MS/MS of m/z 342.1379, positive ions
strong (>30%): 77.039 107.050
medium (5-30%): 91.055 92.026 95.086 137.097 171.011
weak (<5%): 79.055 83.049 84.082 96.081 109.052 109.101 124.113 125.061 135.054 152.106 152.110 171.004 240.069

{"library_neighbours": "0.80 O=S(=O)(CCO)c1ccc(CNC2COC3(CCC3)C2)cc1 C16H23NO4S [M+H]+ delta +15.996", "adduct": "[M+H]+", "neutral_mass": "341.1297", "formula": "C16H23NO5S", "diagnostic_ions": "77.039 = phenyl", "groups": "carboxylic acid; methoxy; sulfonamide; benzene ring; piperidine", "smiles": "COc1cccc(S(=O)(=O)N2CCCCC2CCCC(=O)O)c1", "instrument": "Bruker timsTOF Pro 2", "collision_energy": "40 eV", "ccs": "170.6"}
